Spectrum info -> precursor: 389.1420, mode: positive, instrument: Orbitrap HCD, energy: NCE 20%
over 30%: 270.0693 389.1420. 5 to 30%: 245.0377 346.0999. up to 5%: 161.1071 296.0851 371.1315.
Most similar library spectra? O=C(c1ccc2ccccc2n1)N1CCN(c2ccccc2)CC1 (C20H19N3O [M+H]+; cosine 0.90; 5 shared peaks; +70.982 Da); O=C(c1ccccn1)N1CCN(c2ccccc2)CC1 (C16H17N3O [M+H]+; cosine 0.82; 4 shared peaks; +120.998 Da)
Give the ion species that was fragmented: [M+H]+
Monoisotopic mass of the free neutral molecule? 388.1358
Formula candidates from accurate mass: C15H22F5N2O2P (+2.1 ppm), C14H21F5N4OS (-2.3 ppm), C22H20N4OS (-2.7 ppm), C16H19F3N4O4 (-2.9 ppm), C14H18F6N4O2 (+3.4 ppm); 62 CHNOPSFCl formulas within 5 ppm
Based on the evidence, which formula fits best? C22H20N4OS
Label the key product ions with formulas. 346.0999 C20H16N3OS+; 296.0851 C16H14N3OS+; 270.0693 C14H12N3OS+
List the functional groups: amide, aniline nitrogen, benzene ring, indole, piperazine, thiazole
Translate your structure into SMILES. O=C(c1csc(-c2cc3ccccc3[nH]2)n1)N1CCN(c2ccccc2)CC1
